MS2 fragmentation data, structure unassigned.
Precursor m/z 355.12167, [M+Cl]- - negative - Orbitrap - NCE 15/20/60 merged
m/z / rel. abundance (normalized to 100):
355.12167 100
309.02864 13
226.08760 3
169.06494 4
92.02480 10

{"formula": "C20H20N2O2", "smiles": "O=C(NCCC(O)c1cccc2ccccc12)Nc1ccccc1"}
